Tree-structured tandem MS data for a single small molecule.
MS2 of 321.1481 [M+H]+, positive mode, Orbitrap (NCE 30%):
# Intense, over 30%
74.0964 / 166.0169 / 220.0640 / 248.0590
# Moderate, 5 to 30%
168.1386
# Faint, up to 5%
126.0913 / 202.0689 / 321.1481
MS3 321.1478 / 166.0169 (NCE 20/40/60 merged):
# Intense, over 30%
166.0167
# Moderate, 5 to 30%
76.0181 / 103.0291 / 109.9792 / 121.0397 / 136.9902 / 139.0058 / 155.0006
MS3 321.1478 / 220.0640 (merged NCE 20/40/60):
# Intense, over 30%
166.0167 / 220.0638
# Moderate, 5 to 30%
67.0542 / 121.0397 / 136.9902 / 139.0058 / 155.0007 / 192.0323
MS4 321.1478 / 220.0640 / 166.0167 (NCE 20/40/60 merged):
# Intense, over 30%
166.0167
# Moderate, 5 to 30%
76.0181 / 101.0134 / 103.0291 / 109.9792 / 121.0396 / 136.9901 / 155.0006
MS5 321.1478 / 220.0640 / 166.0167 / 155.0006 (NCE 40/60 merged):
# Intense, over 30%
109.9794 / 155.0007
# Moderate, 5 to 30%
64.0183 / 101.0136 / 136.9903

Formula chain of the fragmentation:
C16H22ClN4O+, minus C9H17NO gives C7H5ClN3+
C16H22ClN4O+, minus C5H11NO gives C11H11ClN3+, minus C4H6 gives C7H5ClN3+
Give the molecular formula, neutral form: C16H21ClN4O
What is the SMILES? CC(C)N(C)C(=O)C1CCN(c2ncc(C#N)cc2Cl)CC1
